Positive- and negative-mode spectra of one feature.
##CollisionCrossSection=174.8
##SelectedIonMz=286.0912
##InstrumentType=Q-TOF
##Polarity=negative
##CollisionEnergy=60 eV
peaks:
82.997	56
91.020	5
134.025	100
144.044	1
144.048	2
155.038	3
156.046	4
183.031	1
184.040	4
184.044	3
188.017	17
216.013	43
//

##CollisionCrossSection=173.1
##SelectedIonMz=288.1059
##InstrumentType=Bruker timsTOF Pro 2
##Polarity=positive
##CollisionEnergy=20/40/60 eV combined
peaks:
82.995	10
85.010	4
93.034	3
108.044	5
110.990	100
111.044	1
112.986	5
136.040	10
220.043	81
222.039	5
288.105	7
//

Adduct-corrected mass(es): 287.0985 from 286.0912 as [M-H]-; 287.0986 from 288.1059 as [M+H]+.
Formula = C16H17NO2S
Fragments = from the [M-H]- precursor, 216.013 C11H6NO2S-, 188.017 C10H6NOS-, 134.025 C7H4NO2-, 91.020 C6H3O-, 82.997 C4H3S-
Smiles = O=C(Nc1cccc(OC2CCCC2)c1)c1ccsc1
